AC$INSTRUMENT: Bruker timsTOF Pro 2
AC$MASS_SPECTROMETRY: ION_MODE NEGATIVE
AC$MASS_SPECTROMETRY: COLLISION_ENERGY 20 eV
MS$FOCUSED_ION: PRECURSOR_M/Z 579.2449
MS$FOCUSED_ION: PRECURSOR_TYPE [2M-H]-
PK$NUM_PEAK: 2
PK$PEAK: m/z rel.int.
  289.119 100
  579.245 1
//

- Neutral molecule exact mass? 290.1267
- Formula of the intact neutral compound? C15H18N2O4
- Peak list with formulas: 289.119 C15H17N2O4-
